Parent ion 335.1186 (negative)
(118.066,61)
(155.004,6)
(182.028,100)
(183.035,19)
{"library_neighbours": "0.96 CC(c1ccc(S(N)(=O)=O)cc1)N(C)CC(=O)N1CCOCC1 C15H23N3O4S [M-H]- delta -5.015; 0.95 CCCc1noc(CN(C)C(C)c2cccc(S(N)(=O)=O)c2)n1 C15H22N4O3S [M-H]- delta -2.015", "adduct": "[M-H]-", "neutral_mass": "336.1256", "formula": "C15H20N4O3S", "fragments": "182.028 C8H8NO2S-", "smiles": "CC(c1ccc(S(N)(=O)=O)cc1)N(C)Cc1nc(C2CC2)no1", "instrument": "Bruker timsTOF Pro 2", "collision_energy": "60 eV", "ccs": "188.8"}
